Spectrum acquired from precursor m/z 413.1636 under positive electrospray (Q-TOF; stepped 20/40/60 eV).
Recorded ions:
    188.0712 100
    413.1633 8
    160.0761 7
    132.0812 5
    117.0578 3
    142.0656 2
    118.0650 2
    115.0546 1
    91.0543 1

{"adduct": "[M+H]+", "neutral_mass": "412.1554", "formula": "C23H25ClN2O3", "smiles": "C1Cc2cc(C(=O)NCC3(c4ccccc4Cl)CCOCC3)ccc2N(C)C1=O"}
